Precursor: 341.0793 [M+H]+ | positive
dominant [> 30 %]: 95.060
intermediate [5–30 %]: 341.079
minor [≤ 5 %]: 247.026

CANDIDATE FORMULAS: C14H17Cl2F3N2 (-0.2 ppm), C17H13ClN4O2 (-2.0 ppm), C14H13FN2O7 (+4.0 ppm); 59 CHNOPSFCl formulas within 5 ppm
FORMULA: C17H13ClN4O2
FRAGMENTS: 247.026 C12H8ClN2O2+; 95.060 C5H7N2+
SMILES: O=C(Cn1cnc(-c2ccc(Cl)cc2)cc1=O)Nc1ccncc1
INSTRUMENT: Orbitrap ID-X
COLLISION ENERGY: 20% (normalized)
